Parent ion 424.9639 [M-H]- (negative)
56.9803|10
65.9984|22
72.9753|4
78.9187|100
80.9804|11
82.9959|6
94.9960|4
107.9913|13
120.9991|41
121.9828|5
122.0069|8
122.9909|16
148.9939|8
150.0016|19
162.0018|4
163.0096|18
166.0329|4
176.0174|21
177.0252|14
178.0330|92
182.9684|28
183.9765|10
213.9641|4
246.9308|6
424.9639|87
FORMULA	C16H15BrN2O3S2
GROUPS	aniline nitrogen, sulfonamide, benzene ring, thiophene, aryl bromide
SMILES	CCc1cc(-c2csc(S(=O)(=O)Nc3ccc(C)cc3Br)c2)on1
INSTRUMENT	Orbitrap ID-X, MSn scans merged into one pseudo-MS2
COLLISION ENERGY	NCE 20/40/45/60 merged
